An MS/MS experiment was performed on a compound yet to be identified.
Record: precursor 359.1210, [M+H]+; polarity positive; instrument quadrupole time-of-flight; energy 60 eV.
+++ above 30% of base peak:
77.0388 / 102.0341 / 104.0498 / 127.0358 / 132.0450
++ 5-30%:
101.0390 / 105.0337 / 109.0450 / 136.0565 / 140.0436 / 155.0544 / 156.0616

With [M+H]+ as the ion type, we get M = 359.1210 - 1.0073 = 358.1137.
Mass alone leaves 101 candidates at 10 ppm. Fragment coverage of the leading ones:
C12H16F2N8OS +0.4 ppm, 96%
C16H17F3N2O4 -0.9 ppm, 96%
C19H16F2N2O3 +2.3 ppm, 96%
C11H15FN8O5 -3.4 ppm, 96%
C13H18N4O8 +3.5 ppm, 89%
Spectrum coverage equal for C19H16F2N2O3 and C16H17F3N2O4. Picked C19H16F2N2O3, +2.3 ppm, RDBE 12.
Annotated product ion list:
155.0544 C8H7F2N+, loss of C11H10NO3
132.0450 C8H6NO+, loss of C11H11F2NO2
127.0358 C7H5F2+, loss of C12H12N2O3
104.0498 C7H6N+, loss of C12H11F2NO3
102.0341 C7H4N+, loss of C12H13F2NO3
101.0390 C8H5+, loss of C11H12F2N2O3
77.0388 C6H5+, loss of C13H12F2N2O3; phenyl
Parts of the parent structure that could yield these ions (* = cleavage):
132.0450 *Cc1noc2ccccc12
127.0358 *C(*)c1ccc(F)cc1F
Identity: 2-(1,2-benzoxazol-3-yl)-1-[2-(2,4-difluorophenyl)morpholin-4-yl]ethan-1-one, C19H16F2N2O3, structure O=C(Cc1noc2ccccc12)N1CCOC(c2ccc(F)cc2F)C1.
